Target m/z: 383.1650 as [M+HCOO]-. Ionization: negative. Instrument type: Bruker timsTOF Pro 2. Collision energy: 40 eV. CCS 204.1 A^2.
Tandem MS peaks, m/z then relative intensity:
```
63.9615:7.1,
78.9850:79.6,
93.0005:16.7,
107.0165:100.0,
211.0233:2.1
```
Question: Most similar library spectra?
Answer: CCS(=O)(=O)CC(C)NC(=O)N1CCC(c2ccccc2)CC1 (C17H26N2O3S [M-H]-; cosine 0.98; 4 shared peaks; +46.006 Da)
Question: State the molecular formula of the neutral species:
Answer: C17H26N2O3S
Question: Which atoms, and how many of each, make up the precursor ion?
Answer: C18H27N2O5S-
Question: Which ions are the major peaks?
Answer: 107.0165 C3H7O2S-, 93.0005 C2H5O2S-, 78.9850 CH3O2S-, 63.9615 O2S-
Question: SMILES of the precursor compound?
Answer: CCS(=O)(=O)CCNC(=O)N1CCCC(c2ccccc2)CC1
